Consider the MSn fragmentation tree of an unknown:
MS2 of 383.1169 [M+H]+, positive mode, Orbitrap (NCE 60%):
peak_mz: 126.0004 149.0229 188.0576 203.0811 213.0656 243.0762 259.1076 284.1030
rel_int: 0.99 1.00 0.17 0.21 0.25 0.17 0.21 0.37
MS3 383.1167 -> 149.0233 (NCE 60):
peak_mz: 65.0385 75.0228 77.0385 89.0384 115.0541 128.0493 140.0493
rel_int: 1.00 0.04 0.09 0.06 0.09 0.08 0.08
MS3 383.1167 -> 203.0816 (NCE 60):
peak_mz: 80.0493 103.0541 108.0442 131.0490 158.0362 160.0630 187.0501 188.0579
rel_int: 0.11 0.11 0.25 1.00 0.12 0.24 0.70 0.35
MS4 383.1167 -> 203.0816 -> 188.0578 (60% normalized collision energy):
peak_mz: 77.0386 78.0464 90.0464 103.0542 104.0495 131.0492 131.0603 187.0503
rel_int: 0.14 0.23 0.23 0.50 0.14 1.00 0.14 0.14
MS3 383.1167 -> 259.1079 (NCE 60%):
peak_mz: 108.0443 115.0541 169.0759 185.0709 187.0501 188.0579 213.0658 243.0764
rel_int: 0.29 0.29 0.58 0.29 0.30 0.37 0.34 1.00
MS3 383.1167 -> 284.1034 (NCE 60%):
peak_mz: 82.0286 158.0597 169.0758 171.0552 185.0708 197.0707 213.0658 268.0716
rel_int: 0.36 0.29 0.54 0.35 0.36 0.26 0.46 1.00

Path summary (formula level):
C19H19N4O3S+ -(C8H8N2OS)-> C11H11N2O2+ -(CH3)-> C10H8N2O2+
C19H19N4O3S+ -(C4H5NS)-> C15H14N3O3+
Neutral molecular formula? C19H18N4O3S. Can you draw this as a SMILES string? COc1ccccc1-c1ccc(=O)n(C2CN(C(=O)c3scnc3C)C2)n1.
